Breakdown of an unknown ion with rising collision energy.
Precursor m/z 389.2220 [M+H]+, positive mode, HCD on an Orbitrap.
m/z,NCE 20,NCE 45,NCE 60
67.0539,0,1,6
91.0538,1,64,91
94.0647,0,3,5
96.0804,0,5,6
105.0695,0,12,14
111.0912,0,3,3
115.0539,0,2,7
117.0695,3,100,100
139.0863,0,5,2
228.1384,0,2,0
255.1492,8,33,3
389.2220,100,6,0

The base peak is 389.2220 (C25H29N2O2+) when the collision energy is low and 117.0695 (C9H9+) when it is high.
Q: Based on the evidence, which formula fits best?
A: C25H28N2O2
Q: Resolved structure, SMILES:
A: c1ccc(CC2COC(C3(C4=NC(Cc5ccccc5)CO4)CCCC3)=N2)cc1
